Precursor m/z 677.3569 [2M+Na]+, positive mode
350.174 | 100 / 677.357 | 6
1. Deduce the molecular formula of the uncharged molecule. C20H25NO3
2. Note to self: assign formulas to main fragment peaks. 350.174 C20H25NNaO3+
3. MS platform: Bruker timsTOF Pro 2
4. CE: 20 eV
5. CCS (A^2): 256.9
